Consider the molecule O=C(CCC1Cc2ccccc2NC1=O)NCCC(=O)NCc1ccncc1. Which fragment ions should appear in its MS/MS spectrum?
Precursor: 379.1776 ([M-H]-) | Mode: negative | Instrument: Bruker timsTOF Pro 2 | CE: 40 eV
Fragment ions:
picco 78.035: 5
picco 92.051: 7
picco 105.046: 8
picco 107.061: 5
picco 133.040: 14
picco 144.045: 17
picco 146.061: 74
picco 149.072: 100
picco 158.061: 45
picco 161.072: 66
picco 178.099: 59
picco 179.060: 3
picco 197.072: 17
picco 199.088: 15
picco 200.072: 8
picco 217.099: 17
picco 220.109: 6
picco 232.109: 12
